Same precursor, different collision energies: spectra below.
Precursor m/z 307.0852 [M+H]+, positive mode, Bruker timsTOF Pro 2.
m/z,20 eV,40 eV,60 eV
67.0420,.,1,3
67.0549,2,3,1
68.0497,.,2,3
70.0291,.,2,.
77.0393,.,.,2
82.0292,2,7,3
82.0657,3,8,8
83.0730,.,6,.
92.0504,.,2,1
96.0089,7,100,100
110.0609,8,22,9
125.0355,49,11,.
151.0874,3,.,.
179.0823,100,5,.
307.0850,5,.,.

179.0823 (C9H11N2O2+) rules the low-energy spectrum, and 96.0089 (C4H2NO2+) rules the high-energy one.
{"fragments": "179.0823 C9H11N2O2+, 110.0609 C6H8NO+, 96.0089 C4H2NO2+", "formula": "C15H15ClN2O3", "smiles": "O=C(c1ccon1)N1CCC(Oc2ccccc2Cl)CC1"}
